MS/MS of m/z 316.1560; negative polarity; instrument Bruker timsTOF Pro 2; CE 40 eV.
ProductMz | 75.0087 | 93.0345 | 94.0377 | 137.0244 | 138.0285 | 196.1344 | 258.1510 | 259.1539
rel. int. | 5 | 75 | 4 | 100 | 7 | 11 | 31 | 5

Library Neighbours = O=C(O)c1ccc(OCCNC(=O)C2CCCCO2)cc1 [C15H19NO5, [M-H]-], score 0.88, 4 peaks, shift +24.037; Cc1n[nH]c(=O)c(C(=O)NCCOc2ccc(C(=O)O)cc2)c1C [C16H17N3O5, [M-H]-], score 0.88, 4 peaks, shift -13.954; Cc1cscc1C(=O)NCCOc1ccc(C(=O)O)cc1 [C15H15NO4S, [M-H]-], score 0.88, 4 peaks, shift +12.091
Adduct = [M-H]-
Formula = C18H23NO4
Smiles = CC(NC(=O)COC(=O)c1ccccc1O)C1CC2CCC1C2
